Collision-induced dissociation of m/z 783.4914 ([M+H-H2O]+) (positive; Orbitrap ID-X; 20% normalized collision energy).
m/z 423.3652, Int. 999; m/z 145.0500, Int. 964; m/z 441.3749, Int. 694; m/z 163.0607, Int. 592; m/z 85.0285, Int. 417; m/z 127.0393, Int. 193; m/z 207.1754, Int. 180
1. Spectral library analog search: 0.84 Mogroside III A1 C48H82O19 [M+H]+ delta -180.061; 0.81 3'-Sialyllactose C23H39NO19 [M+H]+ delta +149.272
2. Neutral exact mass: 800.4922
3. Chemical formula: C42H72O14
4. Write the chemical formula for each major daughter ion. 441.3749 C30H49O2+; 423.3652 C30H47O+; 207.1754 C14H23O+; 163.0607 C6H11O5+; 145.0500 C6H9O4+; 127.0393 C6H7O3+; 85.0285 C4H5O2+
5. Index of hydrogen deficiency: 7
6. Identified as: Mogroside II-A
7. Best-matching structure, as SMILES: CC(CCC(OC1OC(CO)C(O)C(O)C1OC1OC(CO)C(O)C(O)C1O)C(C)(C)O)C1CCC2(C)C3CC=C4C(CCC(O)C4(C)C)C3(C)C(O)CC12C
